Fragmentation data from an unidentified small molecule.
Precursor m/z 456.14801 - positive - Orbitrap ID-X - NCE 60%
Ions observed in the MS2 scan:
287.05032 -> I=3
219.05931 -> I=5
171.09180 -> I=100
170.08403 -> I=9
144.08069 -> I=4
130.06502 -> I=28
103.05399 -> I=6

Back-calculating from [M+H]+, 456.14801 - 1.0073 yields a neutral mass of 455.1407 Da.
130 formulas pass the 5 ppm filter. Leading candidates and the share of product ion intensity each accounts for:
C20H22ClN9S 0.0 ppm, 100%
C17H25N7O4S2 -0.5 ppm, 100%
C16H21N7O9 +1.4 ppm, 100%
C25H21N5O2S -1.9 ppm, 100%
Coverage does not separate C25H21N5O2S from C16H21N7O9; the formula is C25H21N5O2S (-1.9 ppm, RDBE 18).
Annotated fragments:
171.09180 C11H11N2+, loss of C14H11N3O2S
170.08403 C11H10N2+, loss of C14H12N3O2S
Candidate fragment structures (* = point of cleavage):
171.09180 *C(c1ccccc1)c1nccn1C
170.08403 *C(c1ccccc1)c1nccn1C
All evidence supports C25H21N5O2S with the connectivity c1ccccc1C(NC(=O)c1cnc2sc(Cc3ccccc3)cn2c1=O)c1nccn1C.
Note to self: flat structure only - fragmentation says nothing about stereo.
